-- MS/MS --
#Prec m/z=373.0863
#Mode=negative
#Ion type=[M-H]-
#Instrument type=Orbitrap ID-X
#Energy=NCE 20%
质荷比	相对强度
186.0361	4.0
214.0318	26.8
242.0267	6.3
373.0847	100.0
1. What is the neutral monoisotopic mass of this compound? 374.0936
2. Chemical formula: C18H18N2O5S
3. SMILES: O=C(C1=C(O)C(=O)N(CCOCCO)C1c1ccccn1)c1cccs1
4. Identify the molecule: 4-hydroxy-1-[2-(2-hydroxyethoxy)ethyl]-2-pyridin-2-yl-3-(thiophene-2-carbonyl)-2H-pyrrol-5-one
